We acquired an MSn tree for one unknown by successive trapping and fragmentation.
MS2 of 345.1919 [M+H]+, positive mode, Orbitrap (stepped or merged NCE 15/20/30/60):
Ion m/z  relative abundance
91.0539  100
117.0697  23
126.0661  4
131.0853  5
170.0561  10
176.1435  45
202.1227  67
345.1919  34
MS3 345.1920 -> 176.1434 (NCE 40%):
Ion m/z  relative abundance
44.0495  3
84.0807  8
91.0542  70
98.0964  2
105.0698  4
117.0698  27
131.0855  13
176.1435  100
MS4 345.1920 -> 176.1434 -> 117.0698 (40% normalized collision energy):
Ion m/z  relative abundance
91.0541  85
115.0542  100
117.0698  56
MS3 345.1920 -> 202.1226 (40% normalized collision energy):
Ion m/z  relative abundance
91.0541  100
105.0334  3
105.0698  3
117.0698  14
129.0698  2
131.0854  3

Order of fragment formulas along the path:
C18H25N4O3+ -(C6H7N3O3)-> C12H18N+ -(C3H9N)-> C9H9+
C18H25N4O3+ -(C5H9N3O2)-> C13H16NO+
1. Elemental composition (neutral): C18H24N4O3
2. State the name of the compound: 4-benzyl-N-[2-(2,5-dioxoimidazolidin-1-yl)ethyl]piperidine-1-carboxamide
3. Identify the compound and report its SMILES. O=C(NCCN1C(=O)CNC1=O)N1CCC(Cc2ccccc2)CC1
